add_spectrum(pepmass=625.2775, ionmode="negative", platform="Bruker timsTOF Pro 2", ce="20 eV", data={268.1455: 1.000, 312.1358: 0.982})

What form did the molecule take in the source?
[2M-H]-
Proposed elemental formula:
C17H19N3O3
Write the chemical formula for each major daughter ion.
312.1358 C17H18N3O3-; 268.1455 C16H18N3O-
What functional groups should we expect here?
carboxylic acid; amide; benzene ring; pyrazole
Structural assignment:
CCn1cc(C(=O)Nc2cccc(CC(=O)O)c2)c(C2CC2)n1
